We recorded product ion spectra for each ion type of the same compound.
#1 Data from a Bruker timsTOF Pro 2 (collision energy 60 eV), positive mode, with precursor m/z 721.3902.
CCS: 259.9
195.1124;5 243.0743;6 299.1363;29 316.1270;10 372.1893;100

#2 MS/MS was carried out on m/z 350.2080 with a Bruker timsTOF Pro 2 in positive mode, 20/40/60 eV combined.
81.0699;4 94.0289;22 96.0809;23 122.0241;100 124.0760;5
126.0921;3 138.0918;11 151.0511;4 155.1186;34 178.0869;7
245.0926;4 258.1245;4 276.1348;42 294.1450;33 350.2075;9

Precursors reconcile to 349.2005 from 721.3902 as [2M+Na]+, 349.2007 from 350.2080 as [M+H]+.
{"formula": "C18H27N3O4", "fragments": "from the [M+H]+ precursor, 294.1450 C14H20N3O4+, 276.1348 C14H18N3O3+, 155.1186 C8H15N2O+, 122.0241 C6H4NO2+, 96.0809 C6H10N+", "smiles": "CNC(=O)CC1(O)CCCN(C(=O)c2cccnc2OCC(C)C)C1", "name": "2-{3-hydroxy-1-[2-(2-methylpropoxy)pyridine-3-carbonyl]piperidin-3-yl}-N-methylacetamide"}
